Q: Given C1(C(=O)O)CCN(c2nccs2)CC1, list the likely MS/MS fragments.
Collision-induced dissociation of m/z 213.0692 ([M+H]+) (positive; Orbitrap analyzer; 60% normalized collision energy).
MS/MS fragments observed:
167.0637	7
165.0480	5
139.0323	24
129.0115	3
125.0166	3
113.0165	100
112.0213	3
101.0165	3
99.0134	4
86.0056	14
67.0539	6
58.9947	10
55.0540	10
41.0384	2
